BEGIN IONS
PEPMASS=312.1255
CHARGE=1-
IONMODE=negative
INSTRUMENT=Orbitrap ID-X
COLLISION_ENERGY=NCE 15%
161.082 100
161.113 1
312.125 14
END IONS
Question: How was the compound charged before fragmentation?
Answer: [M-H]-
Question: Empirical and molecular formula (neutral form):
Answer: C16H16FN5O
Question: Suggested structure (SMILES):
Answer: CCc1nc2c(NC(=O)NCc3ccc(F)cc3)cccn2n1
Question: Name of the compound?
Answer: 3-{2-ETHYL-[1,2,4]TRIAZOLO[1,5-A]PYRIDIN-8-YL}-1-[(4-FLUOROPHENYL)METHYL]UREA
